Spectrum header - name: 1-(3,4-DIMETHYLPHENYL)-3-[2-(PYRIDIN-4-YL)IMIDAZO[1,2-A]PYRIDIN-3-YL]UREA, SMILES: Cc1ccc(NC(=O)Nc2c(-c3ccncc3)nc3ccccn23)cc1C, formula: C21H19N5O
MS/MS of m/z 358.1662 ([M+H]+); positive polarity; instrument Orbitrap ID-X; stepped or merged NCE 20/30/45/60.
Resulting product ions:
+++, >30%: 237.0773 358.1662
++, 5-30%: 122.0964 184.0870 209.0822 211.0981
+, <5%: 118.0525 182.0713
